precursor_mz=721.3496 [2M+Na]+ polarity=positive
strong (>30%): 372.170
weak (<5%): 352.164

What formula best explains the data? C18H24FN3O3. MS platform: Bruker timsTOF Pro 2. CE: stepped 20/40/60 eV. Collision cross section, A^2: 262.5.
